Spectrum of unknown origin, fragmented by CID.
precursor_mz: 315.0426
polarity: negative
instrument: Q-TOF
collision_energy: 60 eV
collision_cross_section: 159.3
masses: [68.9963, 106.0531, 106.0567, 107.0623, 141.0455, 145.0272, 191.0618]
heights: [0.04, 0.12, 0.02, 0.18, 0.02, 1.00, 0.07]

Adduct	[M-H]-
Precursor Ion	C13H10F3N2O2S-
Formula	C13H11F3N2O2S
Groups	sulfonamide, benzene ring, pyridine, trifluoromethyl
Smiles	Cc1ccncc1NS(=O)(=O)c1ccccc1C(F)(F)F
Name	N-(4-methylpyridin-3-yl)-2-(trifluoromethyl)benzene-1-sulfonamide
